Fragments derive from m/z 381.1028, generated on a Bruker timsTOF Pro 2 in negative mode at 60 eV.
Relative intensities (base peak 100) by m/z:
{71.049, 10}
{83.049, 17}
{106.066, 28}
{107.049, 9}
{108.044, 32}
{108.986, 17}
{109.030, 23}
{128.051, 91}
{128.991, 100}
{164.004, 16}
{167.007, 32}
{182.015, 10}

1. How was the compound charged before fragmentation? [M+HCOO]-
2. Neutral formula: C17H18ClFN2O2
3. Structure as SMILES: Cc1noc(C)c1CCC(=O)NC1CC1c1ccc(Cl)c(F)c1
